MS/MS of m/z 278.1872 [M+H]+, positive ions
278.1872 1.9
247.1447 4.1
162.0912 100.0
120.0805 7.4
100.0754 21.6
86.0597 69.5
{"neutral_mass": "277.1790", "formula": "C15H23N3O2", "groups": "amide, secondary amine, benzene ring", "smiles": "CNCCCC(=O)NC(C)c1cccc(NC(C)=O)c1", "instrument": "Orbitrap ID-X", "collision_energy": "NCE 30"}
